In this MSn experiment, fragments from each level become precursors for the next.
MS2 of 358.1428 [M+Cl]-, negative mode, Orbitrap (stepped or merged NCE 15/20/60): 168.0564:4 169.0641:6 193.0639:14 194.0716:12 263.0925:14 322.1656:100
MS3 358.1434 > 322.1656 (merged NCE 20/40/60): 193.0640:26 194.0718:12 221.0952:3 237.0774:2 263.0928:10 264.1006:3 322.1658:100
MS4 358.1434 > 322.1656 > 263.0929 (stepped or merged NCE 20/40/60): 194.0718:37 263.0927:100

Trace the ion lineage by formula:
C18H21ClN5O- -(ClH)-> C18H20N5O- -(C3H9N)-> C15H11N4O-
FORMULA: C18H21N5O
SMILES: CC(CN(C)C)NC(=O)c1cccc2[nH]c(-c3ccncc3)nc12
